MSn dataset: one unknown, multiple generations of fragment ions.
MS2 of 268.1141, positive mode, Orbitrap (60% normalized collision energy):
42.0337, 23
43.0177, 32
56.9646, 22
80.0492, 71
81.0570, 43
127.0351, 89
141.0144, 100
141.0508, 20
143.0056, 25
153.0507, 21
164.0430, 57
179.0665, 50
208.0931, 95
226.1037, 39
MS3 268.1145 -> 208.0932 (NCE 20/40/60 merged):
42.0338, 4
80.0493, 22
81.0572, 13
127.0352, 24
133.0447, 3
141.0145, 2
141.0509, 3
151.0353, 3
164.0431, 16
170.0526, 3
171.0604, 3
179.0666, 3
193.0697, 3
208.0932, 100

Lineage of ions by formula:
C14H16F2NO2+ -(C2H4O2)-> C12H12F2N+
{"adduct": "[M+H]+", "formula": "C14H15F2NO2", "smiles": "CC(=O)N1CCC(C(=O)c2ccc(F)cc2F)CC1"}
